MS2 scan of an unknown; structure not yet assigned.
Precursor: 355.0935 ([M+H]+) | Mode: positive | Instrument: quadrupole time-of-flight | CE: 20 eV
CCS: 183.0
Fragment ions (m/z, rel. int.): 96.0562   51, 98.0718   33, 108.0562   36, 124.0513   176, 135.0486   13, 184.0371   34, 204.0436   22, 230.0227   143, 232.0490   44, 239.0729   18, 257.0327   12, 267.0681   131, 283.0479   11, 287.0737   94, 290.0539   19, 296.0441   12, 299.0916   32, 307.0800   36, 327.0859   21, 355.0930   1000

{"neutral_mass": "354.0852", "precursor_ion": "C14H11F4N6O+", "fragments": "232.0490 C9H6F4N3+; 124.0513 C5H6N3O+; 108.0562 C5H6N3+; 98.0718 C4H8N3+; 96.0562 C4H6N3+", "formula": "C14H10F4N6O", "rdbe": "11", "groups": "amide; benzene ring; pyrazole; trifluoromethyl; aryl fluoride", "smiles": "c1c(NC(=O)c2nnn(-c3ccc(F)cc3)c2C(F)(F)F)cnn1C"}
